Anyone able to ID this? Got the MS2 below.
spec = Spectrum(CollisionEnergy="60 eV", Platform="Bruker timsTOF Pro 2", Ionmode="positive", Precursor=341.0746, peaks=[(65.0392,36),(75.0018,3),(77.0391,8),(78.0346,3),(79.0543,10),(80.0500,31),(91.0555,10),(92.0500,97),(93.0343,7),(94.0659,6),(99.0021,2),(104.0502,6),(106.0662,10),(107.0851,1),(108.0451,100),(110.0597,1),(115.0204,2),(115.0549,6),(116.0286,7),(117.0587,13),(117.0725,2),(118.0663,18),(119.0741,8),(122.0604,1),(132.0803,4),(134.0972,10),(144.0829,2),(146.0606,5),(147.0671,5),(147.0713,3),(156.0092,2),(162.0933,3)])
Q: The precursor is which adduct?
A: [M+H]+
Q: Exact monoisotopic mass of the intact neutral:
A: 340.0664
Q: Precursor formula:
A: C13H17N4O3S2+
Q: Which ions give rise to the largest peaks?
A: 134.0972 C9H12N+, 118.0663 C8H8N+, 117.0587 C8H7N+, 92.0500 C6H6N+, 79.0543 C6H7+
Q: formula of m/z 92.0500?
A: C6H6N+
Q: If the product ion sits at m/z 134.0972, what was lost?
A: C4H5N3O3S2
Q: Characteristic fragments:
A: 77.0391 = phenyl
Q: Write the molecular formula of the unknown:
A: C13H16N4O3S2
Q: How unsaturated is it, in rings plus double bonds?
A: 8
Q: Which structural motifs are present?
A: amide; sulfonamide; benzene ring
Q: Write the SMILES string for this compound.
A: Cc1nnc(NS(=O)(=O)c2ccc(NC(=O)C(C)C)cc2)s1
Q: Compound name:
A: 2-methyl-N-{4-[(5-methyl-1,3,4-thiadiazol-2-yl)sulfamoyl]phenyl}propanamide
